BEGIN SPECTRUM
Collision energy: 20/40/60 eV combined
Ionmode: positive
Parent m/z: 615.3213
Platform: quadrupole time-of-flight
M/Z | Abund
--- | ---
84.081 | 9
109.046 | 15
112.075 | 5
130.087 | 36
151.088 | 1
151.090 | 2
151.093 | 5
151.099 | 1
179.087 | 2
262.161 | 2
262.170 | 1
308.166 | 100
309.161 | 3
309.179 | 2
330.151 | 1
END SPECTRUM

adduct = [2M+H]+
fragments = 308.166 C17H23FNO3+, 130.087 C6H12NO2+, 84.081 C5H10N+
formula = C17H22FNO3
rdbe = 7
smiles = CC(CCc1ccccc1F)C(=O)N1CCC(C)(C(=O)O)C1
